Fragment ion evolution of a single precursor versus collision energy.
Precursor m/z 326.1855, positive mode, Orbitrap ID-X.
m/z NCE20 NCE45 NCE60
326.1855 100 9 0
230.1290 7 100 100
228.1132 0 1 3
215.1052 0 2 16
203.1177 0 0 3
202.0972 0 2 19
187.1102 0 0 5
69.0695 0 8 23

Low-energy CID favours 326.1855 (C19H24N3O2+), whereas high-energy CID favours 230.1290 (C13H16N3O+).
1. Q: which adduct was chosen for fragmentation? [M+H]+
2. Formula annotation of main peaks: 230.1290 C13H16N3O+, 215.1052 C12H13N3O+, 202.0972 C11H12N3O+, 69.0695 C5H9+
3. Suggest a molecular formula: C19H23N3O2
4. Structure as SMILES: COc1cccc(-c2cn3c(n2)N(C(=O)C2CCCC2)CCC3)c1
5. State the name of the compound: 8-CYCLOPENTANECARBONYL-2-(3-METHOXYPHENYL)-5H,6H,7H,8H-IMIDAZO[1,2-A]PYRIMIDINE
